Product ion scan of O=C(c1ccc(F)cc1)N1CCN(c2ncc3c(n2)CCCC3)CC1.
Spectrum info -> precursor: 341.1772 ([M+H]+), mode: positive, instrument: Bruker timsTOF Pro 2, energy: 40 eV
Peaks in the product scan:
+++ (30-100%) at m/z 123.0249 [C7H4FO+].
++ (5-30%) at m/z 95.0296 [C6H4F+].
+ (0-5%) at m/z 150.1035 / 166.0671 [C9H9FNO+] / 176.1189 / 217.1458.
CCS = 178.7
